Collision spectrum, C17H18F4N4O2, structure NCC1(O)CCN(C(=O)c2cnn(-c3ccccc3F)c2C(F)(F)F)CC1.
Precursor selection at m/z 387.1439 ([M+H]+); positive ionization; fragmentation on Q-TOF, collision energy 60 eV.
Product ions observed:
#m/z	I(rel)	assignment
134.041	31
148.020	32
187.031	23
202.028	40
209.033	35
229.039	30	C10H5F4N2+
237.027	32	C11H4F3N2O+
257.034	100	C11H5F4N2O+
Ion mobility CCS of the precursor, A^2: 181.5
